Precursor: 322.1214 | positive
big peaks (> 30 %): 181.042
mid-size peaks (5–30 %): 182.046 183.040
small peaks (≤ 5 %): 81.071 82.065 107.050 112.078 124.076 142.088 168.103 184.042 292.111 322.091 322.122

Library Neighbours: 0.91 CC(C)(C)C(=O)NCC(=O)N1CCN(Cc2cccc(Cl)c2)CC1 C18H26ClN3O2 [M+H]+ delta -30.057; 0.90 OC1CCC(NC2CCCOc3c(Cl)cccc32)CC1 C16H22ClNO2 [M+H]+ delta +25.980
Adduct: [M+H-H2O]+
Neutral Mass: 339.1237
Formula: C17H22ClNO4
Smiles: CC(NC(=O)CC1(O)CCOCC1)c1cc(Cl)cc2c1OCC2
Name: N-[1-(5-chloro-2,3-dihydro-1-benzofuran-7-yl)ethyl]-2-(4-hydroxyoxan-4-yl)acetamide
Instrument: Bruker timsTOF Pro 2
Collision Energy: 20 eV
Ccs: 174.5
